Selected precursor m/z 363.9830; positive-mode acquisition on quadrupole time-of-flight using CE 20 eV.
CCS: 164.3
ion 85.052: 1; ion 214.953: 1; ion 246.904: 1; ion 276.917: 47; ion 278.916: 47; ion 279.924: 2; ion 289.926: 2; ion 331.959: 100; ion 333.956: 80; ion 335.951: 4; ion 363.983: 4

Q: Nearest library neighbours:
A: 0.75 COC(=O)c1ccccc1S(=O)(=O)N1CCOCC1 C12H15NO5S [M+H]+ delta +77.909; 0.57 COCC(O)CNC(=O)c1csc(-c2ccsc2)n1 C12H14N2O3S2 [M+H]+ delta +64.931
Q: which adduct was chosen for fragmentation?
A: [M+H]+
Q: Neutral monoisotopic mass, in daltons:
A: 362.9776
Q: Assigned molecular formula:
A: C12H14BrNO5S
Q: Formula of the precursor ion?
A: C12H15BrNO5S+
Q: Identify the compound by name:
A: methyl 5-bromo-2-(morpholine-4-sulfonyl)benzoate
Q: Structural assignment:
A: COC(=O)c1cc(Br)ccc1S(=O)(=O)N1CCOCC1
